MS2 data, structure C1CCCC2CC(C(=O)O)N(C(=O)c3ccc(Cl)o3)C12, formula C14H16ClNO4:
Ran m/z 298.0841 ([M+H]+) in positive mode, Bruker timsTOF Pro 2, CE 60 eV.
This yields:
72.9852 19 C3H2Cl+
77.0397 2 C6H5+
79.0552 5 C6H7+
100.9797 7 C4H2ClO+
128.9744 100 C5H2ClO2+
